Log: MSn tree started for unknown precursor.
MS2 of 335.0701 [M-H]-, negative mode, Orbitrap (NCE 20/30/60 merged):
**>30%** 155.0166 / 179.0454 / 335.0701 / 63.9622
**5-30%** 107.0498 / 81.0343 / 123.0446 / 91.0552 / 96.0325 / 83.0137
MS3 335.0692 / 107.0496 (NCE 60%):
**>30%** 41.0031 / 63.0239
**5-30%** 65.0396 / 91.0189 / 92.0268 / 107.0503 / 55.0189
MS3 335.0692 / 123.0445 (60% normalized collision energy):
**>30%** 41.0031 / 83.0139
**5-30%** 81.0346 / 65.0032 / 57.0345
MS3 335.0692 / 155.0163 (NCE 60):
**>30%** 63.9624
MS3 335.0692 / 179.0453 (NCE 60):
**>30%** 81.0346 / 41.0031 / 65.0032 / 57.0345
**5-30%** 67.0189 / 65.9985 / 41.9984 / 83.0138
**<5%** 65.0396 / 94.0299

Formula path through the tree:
C15H15N2O5S-, minus C8H8N2O4S gives C7H7O-
C15H15N2O5S-, minus C8H8N2O3S gives C7H7O2-
C15H15N2O5S-, minus C8H8N2O3 gives C7H7O2S-
C15H15N2O5S-, minus C7H8O2S gives C8H7N2O3-
formula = C15H16N2O5S
smiles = CC(=O)c1c(NNS(=O)(=O)c2ccc(C)cc2)oc(C)cc1=O
